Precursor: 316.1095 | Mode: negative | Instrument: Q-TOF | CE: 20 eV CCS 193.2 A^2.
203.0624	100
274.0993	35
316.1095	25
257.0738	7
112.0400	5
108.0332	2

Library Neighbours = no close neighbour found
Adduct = [M-H]-
Formula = C16H16FN3O3
Fragments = 274.0993 C14H13FN3O2-, 257.0738 C14H10FN2O2-, 203.0624 C11H8FN2O-, 112.0400 C5H6NO2-
Neutral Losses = C2H2O (ketene) to 274.0993
Smiles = CC(=O)NC(C)C(=O)Nc1ccc(Oc2ccc(F)cc2)cn1
